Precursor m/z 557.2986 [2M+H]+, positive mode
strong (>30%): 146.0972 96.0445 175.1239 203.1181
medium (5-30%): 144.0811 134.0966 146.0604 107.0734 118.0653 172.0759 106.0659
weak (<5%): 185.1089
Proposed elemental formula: C15H22N2OS
Identify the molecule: 1-methyl-3-({3-[(propan-2-ylsulfanyl)methyl]phenyl}amino)pyrrolidin-2-one
Q: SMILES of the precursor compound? CC(C)SCc1cccc(NC2CCN(C)C2=O)c1
Which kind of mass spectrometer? Bruker timsTOF Pro 2
Energy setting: 60 eV
Collision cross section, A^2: 230.1
